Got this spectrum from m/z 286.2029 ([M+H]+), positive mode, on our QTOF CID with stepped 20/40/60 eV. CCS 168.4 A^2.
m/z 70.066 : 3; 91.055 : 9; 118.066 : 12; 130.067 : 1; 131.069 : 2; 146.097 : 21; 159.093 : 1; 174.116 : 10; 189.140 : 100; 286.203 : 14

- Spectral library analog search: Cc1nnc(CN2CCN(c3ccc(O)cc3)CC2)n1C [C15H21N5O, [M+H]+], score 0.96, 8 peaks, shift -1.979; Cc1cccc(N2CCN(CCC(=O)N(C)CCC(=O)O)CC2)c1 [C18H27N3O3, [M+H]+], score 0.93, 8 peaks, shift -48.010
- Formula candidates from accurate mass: C16H23N5 (+1.0 ppm), C13H24FN5O (-3.0 ppm), C15H28ClN3 (-5.4 ppm), C10H25F2N5O2 (-7.0 ppm); 5 CHNOPSFCl formulas within 10 ppm
- What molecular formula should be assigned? C16H23N5
- What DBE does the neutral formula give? 8
- Compound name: 1-[(4,5-dimethyl-4H-1,2,4-triazol-3-yl)methyl]-4-(3-methylphenyl)piperazine
- Translate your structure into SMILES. Cc1cccc(N2CCN(Cc3nnc(C)n3C)CC2)c1
